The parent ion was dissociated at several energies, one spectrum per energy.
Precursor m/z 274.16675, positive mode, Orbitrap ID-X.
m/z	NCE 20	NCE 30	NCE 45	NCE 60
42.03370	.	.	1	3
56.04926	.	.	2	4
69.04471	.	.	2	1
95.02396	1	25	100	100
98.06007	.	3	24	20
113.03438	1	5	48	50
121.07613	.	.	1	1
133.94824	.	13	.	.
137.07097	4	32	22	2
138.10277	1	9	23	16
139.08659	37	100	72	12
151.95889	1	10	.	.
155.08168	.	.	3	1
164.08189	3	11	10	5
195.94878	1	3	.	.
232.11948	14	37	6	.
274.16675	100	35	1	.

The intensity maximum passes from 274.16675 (C14H20N5O+) at low energy to 95.02396 (C4H3N2O+) at high energy.
PRECURSOR_TYPE: [M+H]+
Give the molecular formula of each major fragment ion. 232.11948 C11H14N5O+; 164.08189 C8H10N3O+; 139.08659 C7H11N2O+; 138.10277 C7H12N3+; 137.07097 C7H9N2O+; 95.02396 C4H3N2O+
Best-fit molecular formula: C14H19N5O
Any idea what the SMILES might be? CCc1cc(NC(=O)c2ccnn2C(C)C)nc(C)n1
